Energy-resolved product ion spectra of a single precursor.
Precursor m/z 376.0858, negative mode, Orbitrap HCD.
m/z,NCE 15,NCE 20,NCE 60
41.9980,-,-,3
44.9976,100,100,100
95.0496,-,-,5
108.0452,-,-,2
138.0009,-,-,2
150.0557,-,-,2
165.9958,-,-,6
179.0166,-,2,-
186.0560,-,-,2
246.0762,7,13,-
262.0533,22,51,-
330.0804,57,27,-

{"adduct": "[M+HCOO]-", "formula": "C17H17NO4S", "smiles": "Cc1cc(C(=O)NCC(O)(c2ccsc2)c2ccco2)c(C)o1"}
